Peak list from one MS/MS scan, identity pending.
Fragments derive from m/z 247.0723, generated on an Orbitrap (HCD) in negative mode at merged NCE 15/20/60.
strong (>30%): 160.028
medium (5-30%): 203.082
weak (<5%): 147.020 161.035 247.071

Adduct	[M-H]-
Neutral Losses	CO2 (carbon dioxide) to 203.082
Formula	C12H12N2O4
Smiles	CC(C)C(C(=O)O)N1C(=O)c2ccncc2C1=O
